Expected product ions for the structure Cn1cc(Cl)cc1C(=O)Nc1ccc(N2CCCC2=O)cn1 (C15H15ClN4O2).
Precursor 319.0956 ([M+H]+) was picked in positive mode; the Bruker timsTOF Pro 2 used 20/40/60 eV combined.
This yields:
204.0777:1.000 / 319.0961:0.942 / 142.0062:0.778 / 161.0719:0.723 / 116.0267:0.430 / 301.0854:0.195 / 114.0111:0.145 / 81.0577:0.144
87.0001:0.127 / 78.0341:0.114
